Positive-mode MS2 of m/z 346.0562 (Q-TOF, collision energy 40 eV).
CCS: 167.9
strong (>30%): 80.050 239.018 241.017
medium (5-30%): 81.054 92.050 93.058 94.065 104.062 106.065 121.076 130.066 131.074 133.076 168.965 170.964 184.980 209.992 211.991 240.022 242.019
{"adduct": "[M+H]+", "formula": "C16H16BrN3O", "smiles": "c1(C2C(=O)NCCN2Cc2ccncc2)ccccc1Br"}
